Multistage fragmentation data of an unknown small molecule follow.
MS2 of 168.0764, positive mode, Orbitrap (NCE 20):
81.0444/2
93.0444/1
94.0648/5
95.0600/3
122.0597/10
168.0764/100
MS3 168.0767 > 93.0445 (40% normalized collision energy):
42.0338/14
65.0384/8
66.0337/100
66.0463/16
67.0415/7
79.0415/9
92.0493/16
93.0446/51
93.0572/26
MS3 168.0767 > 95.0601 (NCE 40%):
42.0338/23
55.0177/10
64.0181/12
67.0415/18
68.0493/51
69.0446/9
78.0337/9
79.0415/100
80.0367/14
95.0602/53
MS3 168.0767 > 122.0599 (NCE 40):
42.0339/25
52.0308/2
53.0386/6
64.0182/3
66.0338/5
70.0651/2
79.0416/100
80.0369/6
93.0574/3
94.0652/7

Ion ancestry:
C7H10N3O2+ -(C2H5NO2)-> C5H5N2+
C7H10N3O2+ -(H2N2O)-> C7H8NO+
{"adduct": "[M+H]+", "formula": "C7H9N3O2", "smiles": "CN(C)c1ccc(C(=O)O)nn1"}
